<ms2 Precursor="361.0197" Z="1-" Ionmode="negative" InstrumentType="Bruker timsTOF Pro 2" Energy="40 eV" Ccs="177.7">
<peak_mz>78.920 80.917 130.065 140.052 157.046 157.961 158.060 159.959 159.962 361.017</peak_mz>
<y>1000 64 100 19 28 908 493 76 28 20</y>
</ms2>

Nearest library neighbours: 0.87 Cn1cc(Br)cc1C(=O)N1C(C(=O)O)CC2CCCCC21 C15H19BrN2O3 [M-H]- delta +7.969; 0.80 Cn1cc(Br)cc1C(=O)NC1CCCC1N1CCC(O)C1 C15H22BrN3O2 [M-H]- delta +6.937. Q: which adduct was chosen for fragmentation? [M-H]-. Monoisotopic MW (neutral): 362.0266. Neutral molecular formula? C16H15BrN2O3. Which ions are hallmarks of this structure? 78.920 = bromide. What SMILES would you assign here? Cn1cc(Br)cc1C(=O)N1Cc2ccccc2CC1C(=O)O.
